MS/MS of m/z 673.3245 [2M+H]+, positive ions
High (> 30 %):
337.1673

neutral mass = 336.1586
formula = C19H20N4O2
fragments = 337.1673 C19H21N4O2+
instrument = Bruker timsTOF Pro 2
collision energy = 20/40/60 eV combined
ccs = 278.1
